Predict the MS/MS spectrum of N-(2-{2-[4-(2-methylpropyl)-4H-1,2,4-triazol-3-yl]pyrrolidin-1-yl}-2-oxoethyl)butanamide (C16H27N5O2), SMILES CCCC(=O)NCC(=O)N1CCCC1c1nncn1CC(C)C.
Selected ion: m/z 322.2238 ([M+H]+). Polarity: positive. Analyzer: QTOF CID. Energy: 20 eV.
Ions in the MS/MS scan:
strong (>30%): 126.1030 [C6H12N3+] 195.1611 [C10H19N4+] 322.2244 [C16H28N5O2+]
medium (5-30%): 252.1821 [C12H22N5O+]
weak (<5%): 70.0654 [C4H8N+]
